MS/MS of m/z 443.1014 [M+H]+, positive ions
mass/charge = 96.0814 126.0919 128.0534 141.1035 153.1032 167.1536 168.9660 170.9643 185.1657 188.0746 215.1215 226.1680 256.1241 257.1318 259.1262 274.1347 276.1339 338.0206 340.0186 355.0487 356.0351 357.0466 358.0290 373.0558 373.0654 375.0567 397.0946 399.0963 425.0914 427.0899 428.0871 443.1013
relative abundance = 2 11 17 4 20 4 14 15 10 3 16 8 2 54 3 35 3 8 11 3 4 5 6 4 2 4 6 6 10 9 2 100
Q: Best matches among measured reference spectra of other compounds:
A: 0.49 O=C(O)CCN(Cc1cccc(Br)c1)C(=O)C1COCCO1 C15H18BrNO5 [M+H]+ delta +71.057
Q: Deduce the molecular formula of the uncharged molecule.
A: C19H27BrN2O3S
Q: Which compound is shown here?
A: N-[(1-{2-[(4-bromophenyl)methanesulfinyl]acetyl}piperidin-3-yl)methyl]-2-methylpropanamide
Q: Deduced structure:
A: CC(C)C(=O)NCC1CCCN(C(=O)CS(=O)Cc2ccc(Br)cc2)C1
Q: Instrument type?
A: Bruker timsTOF Pro 2
Q: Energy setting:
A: 20 eV
Q: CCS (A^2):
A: 193.7
